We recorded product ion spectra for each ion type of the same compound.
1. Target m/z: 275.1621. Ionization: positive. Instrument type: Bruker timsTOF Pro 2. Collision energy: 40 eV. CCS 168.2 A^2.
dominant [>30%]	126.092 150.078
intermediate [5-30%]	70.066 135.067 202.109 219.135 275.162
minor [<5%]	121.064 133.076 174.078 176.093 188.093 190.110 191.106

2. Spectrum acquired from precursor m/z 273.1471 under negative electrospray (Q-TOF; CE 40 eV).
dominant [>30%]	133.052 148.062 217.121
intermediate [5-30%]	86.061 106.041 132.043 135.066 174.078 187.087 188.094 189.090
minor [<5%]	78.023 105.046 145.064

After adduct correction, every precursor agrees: 274.1548 from 275.1621 as [M+H]+; 274.1544 from 273.1471 as [M-H]-.
FORMULA	C13H18N6O
FRAGMENTS	from the [M-H]- precursor, 217.121 C10H13N6-; 189.090 C8H9N6-; 188.094 C9H10N5-; 148.062 C6H6N5-; 133.052 C6H5N4-
SMILES	CCC(=O)N1CCC(Nc2ccc3nnc(C)n3n2)C1
NAME	1-[3-({3-methyl-[1,2,4]triazolo[4,3-b]pyridazin-6-yl}amino)pyrrolidin-1-yl]propan-1-one
